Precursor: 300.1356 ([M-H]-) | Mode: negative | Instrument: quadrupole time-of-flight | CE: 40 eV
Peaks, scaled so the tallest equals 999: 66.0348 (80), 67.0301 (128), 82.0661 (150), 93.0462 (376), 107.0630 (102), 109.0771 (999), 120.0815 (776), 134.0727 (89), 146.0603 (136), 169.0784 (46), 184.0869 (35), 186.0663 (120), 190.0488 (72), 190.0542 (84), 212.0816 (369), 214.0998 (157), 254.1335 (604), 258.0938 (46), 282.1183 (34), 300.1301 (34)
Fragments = 120.0815 C8H10N-, 109.0771 C6H9N2-, 93.0462 C5H5N2-
Formula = C16H19N3O3
Rdbe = 9
Groups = carboxylic acid, amide, benzene ring, pyrazole
Smiles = CC(C)n1ccc(C(=O)Nc2cccc(CCC(=O)O)c2)n1
Name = 3-{3-[1-(propan-2-yl)-1H-pyrazole-3-amido]phenyl}propanoic acid
